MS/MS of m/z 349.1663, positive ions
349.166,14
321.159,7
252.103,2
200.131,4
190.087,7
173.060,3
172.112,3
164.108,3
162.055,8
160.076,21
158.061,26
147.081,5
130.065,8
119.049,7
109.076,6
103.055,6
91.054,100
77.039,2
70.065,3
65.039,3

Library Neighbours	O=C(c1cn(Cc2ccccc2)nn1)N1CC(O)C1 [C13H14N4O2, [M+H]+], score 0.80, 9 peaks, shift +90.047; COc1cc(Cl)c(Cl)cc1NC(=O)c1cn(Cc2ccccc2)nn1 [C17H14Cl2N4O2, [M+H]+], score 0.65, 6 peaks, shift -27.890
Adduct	[M+H]+
Neutral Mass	348.1586
Candidate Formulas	C20H20N4O2 (+1.1 ppm), C9H23ClF2N8O2 (-3.0 ppm), C15H18F2N8 (-9.3 ppm), C9H26Cl2N8O2 (+9.9 ppm); 62 CHNOPSFCl formulas within 10 ppm
Formula	C20H20N4O2
Precursor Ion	C20H21N4O2+
Smiles	O=C(c1cn(Cc2ccccc2)nn1)N1CCC(Oc2ccccc2)C1
Name	1-benzyl-4-(3-phenoxypyrrolidine-1-carbonyl)-1H-1,2,3-triazole
Instrument	Bruker timsTOF Pro 2
Collision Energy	stepped 20/40/60 eV
Ccs	188.7
